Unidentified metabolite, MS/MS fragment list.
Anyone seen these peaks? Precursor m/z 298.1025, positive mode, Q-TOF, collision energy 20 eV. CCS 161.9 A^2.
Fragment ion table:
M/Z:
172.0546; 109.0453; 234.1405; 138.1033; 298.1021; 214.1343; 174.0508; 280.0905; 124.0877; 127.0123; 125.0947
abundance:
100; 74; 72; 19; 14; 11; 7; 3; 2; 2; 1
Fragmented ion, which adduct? [M+H]+. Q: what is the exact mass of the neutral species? 297.0947. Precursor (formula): C13H17FN3O2S+. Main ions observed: 109.0453 C7H6F+. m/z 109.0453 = C7H6F+. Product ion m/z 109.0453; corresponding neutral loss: C6H11N3O2S. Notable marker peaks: 109.0453 = fluorobenzyl. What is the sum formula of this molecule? C13H16FN3O2S. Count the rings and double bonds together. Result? 7. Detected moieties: aniline nitrogen; sulfonamide; benzene ring; pyrazole; aryl fluoride. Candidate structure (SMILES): CCc1[nH]nc(NS(=O)(=O)Cc2ccc(F)cc2)c1C.
